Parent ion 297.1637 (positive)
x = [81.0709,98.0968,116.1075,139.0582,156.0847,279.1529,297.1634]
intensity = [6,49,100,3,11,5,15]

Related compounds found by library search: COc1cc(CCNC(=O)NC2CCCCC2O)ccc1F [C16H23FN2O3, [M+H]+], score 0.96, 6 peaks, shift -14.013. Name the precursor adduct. [M+H]+. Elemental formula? C15H24N2O2S. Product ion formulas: 279.1529 C15H23N2OS+, 156.0847 C8H14NS+, 139.0582 C8H11S+, 116.1075 C6H14NO+, 98.0968 C6H12N+, 81.0709 C6H9+. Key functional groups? alcohol; urea; thiophene. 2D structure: CC(CNC(=O)NC1CCCCC1O)Cc1cccs1. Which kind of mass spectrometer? Bruker timsTOF Pro 2. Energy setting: 20 eV. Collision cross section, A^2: 167.6.
